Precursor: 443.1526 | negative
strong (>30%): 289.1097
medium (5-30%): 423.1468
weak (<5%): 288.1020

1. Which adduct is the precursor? [M-H]-
2. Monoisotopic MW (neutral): 444.1598
3. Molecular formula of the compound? C25H21FN4O3
4. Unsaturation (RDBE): 17
5. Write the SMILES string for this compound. COc1cccc(C(=O)NN=C(c2ccccc2F)c2c(C)[nH]n(-c3ccccc3)c2=O)c1
6. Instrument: Orbitrap ID-X
7. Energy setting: NCE 30
